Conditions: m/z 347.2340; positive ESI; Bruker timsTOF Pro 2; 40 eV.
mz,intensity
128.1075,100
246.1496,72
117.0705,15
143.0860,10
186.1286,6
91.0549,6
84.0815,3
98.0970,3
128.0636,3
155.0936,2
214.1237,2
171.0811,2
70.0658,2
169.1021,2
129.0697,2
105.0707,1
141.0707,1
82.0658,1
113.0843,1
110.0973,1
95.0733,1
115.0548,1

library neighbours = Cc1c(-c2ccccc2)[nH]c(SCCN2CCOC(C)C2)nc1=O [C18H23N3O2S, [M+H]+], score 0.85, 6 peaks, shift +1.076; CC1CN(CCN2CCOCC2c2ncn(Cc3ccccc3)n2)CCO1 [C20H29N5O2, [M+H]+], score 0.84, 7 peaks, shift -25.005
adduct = [M+H]+
formula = C20H30N2O3
fragments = 246.1496 C15H20NO2+; 128.1075 C7H14NO+; 117.0705 C9H9+
smiles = COC(=O)C1CC(c2ccccc2)CN(CCN2CCOC(C)C2)C1
name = methyl 1-[2-(2-methylmorpholin-4-yl)ethyl]-5-phenylpiperidine-3-carboxylate
